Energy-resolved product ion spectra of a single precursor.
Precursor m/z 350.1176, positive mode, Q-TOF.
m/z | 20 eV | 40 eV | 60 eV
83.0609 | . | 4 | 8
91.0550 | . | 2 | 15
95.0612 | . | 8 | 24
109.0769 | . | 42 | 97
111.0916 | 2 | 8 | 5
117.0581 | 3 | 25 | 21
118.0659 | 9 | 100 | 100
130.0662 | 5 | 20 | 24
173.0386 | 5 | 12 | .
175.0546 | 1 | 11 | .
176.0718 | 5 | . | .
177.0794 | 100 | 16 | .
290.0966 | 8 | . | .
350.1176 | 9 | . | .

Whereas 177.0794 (C10H11NO2+) is the most intense fragment under gentle conditions, 118.0659 (C8H8N+) prevails under harsh ones.
What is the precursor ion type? [M+H]+. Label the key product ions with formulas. 177.0794 C10H11NO2+; 130.0662 C9H8N+; 118.0659 C8H8N+; 117.0581 C8H7N+; 109.0769 C6H9N2+; 95.0612 C5H7N2+; 91.0550 C7H7+. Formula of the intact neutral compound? C16H19N3O4S. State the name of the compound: 2-{1-[(3-ethyl-1-methyl-1H-pyrazol-4-yl)sulfonyl]-2,3-dihydro-1H-indol-3-yl}acetic acid. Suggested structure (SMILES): C(=O)(O)CC1CN(S(=O)(=O)c2cn(C)nc2CC)c2ccccc21.
